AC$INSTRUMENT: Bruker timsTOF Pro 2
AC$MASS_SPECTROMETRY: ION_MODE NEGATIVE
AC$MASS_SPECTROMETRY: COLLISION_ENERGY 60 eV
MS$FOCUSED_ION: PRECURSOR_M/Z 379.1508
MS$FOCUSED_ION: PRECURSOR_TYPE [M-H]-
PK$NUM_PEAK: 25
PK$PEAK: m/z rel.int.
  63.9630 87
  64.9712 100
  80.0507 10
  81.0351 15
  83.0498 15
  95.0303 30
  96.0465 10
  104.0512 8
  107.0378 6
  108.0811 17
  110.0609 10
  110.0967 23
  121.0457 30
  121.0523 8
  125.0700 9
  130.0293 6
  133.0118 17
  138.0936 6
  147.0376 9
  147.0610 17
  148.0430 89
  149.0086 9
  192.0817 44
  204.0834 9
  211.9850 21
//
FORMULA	C19H25FN2O3S
RDBE	8
SMILES	O=C(C1CCC1c1ccc(F)cc1)N1CC(S(=O)(=O)NC2CCCC2)C1
